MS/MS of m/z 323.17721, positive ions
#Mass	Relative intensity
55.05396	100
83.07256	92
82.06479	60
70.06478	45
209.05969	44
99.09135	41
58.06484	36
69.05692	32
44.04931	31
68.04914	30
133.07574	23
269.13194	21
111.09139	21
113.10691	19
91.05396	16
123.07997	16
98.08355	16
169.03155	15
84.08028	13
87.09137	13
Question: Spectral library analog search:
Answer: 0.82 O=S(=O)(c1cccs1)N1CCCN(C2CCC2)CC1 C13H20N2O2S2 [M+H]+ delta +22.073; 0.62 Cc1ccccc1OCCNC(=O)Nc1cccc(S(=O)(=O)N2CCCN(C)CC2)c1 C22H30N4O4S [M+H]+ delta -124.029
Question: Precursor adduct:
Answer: [M+H]+
Question: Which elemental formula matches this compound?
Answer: C17H26N2O2S
Question: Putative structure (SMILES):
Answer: Cc1ccc(S(=O)(=O)N2CCCN(C3CCC3)CC2)cc1C
Question: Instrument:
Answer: Orbitrap ID-X
Question: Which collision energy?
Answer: NCE 60
